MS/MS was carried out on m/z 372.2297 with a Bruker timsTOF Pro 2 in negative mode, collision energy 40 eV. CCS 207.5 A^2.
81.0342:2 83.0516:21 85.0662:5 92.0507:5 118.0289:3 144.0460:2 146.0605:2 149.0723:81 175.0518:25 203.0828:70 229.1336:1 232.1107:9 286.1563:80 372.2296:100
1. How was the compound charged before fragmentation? [M-H]-
2. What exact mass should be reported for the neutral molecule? 373.2365
3. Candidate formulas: C21H31N3O3 (+1.2 ppm), C11H32FN9O2S (-3.7 ppm), C13H32FN5O6 (+8.9 ppm); 29 CHNOPSFCl formulas within 10 ppm
4. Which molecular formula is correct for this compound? C21H31N3O3
5. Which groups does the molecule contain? amide; tertiary amine; benzene ring; piperidine
6. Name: 3-{2-[4-(cyclopentyloxy)piperidin-1-yl]propanamido}-N-methylbenzamide
7. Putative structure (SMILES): CNC(=O)c1cccc(NC(=O)C(C)N2CCC(OC3CCCC3)CC2)c1
